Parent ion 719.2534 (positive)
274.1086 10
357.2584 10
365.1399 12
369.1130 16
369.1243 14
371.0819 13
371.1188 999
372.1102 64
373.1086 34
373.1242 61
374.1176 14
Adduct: [2M+Na]+
Formula: C18H21FN2O2S
Rdbe: 9
Instrument: Bruker timsTOF Pro 2
Collision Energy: 20/40/60 eV combined
Ccs: 257.7
